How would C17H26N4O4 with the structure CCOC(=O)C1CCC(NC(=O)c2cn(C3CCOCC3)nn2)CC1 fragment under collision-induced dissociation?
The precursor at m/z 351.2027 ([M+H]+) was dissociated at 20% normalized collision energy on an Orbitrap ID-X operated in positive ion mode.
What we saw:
197.103 100 C8H13N4O2+
305.161 97 C15H21N4O3+
172.133 92 C9H18NO2+
351.203 74 C17H27N4O4+
155.107 45 C9H15O2+
81.070 42 C6H9+
126.091 30 C7H12NO+
85.065 29 C5H9O+
277.155 28
152.071 19 C8H10NO2+
166.086 16 C9H12NO2+
109.065 16 C7H9O+
102.091 14
67.054 12 C5H7+
193.097 11
198.088 11
